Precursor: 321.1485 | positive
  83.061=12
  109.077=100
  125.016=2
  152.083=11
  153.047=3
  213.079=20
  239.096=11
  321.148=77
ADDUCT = [M+H]+
CANDIDATE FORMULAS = C16H21ClN4O (+2.6 ppm), C11H18F6N4 (-7.3 ppm), C19H17FN4 (-7.8 ppm), C8H22F2N6O3S (-9.3 ppm); 44 CHNOPSFCl formulas within 10 ppm
FORMULA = C16H21ClN4O
SMILES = c1ccc(CC(C)NC(=O)NC(C)c2cnn(C)c2)c(Cl)c1
INSTRUMENT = Bruker timsTOF Pro 2
COLLISION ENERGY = 20 eV
